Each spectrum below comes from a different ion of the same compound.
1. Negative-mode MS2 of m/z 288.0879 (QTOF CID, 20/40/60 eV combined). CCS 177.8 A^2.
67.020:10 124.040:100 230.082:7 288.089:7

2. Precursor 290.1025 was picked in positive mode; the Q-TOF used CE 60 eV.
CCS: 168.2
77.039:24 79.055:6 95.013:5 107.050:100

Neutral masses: 289.0952 from 288.0879 as [M-H]-, 289.0952 from 290.1025 as [M+H]+.
Formula	C15H15NO5
Fragments	from the [M+H]+ precursor, 107.050 C7H7O+; 95.013 C5H3O2+; 79.055 C6H7+; 77.039 C6H5+
Smiles	CN(Cc1ccc(OCC(=O)O)cc1)C(=O)c1ccco1
